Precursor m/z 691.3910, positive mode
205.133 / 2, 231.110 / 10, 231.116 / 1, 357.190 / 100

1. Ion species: [2M+Na]+
2. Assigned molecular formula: C17H26N4O3
3. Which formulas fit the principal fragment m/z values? 357.190 C17H26N4NaO3+
4. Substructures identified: amide, urea
5. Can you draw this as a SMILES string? CCc1onc(C)c1NC(=O)NC1(C(=O)NCC2CC2)CCCC1
6. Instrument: Bruker timsTOF Pro 2
7. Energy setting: 40 eV
8. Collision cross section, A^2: 262.6
